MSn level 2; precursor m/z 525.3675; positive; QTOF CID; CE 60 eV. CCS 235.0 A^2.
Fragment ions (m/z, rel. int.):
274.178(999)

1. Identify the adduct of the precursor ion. [2M+Na]+
2. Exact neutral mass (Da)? 251.1885
3. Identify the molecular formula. C15H25NO2
4. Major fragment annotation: 274.178 C15H25NNaO2+
